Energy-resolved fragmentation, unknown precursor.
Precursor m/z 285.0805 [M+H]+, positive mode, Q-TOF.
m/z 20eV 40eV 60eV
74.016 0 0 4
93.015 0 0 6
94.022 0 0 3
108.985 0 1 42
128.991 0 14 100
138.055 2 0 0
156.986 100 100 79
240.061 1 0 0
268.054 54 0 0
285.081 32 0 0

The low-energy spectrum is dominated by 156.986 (C7H3ClFO+), the high-energy spectrum by 128.991 (C6H3ClF+).
Composition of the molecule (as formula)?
C13H14ClFN2O2
Annotation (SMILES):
CC1CN(C(=O)c2ccc(Cl)cc2F)CC1C(N)=O
Identify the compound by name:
(3S,4S)-1-(4-chloro-2-fluorobenzoyl)-4-methylpyrrolidine-3-carboxamide
